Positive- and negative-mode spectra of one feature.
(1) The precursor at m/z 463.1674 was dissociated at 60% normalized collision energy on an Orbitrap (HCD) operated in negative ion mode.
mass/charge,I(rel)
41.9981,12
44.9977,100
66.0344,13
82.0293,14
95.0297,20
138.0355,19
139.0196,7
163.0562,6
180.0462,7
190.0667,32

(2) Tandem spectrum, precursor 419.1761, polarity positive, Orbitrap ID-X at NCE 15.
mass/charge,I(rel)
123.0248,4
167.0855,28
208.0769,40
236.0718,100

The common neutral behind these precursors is 418.1692 from 463.1674 as [M+HCOO]-, 418.1688 from 419.1761 as [M+H]+.
Formula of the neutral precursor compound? C25H23FN2O3. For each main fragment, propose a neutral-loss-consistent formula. from the [M+HCOO]- precursor, 190.0667 C14H8N-, 95.0297 C6H4F-, 82.0293 C4H4NO-, 66.0344 C4H4N-, 41.9981 CNO-. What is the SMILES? O=C(NCc1ccc(-c2ccccc2)cc1)C1CC(O)CN1C(=O)c1ccc(F)cc1.
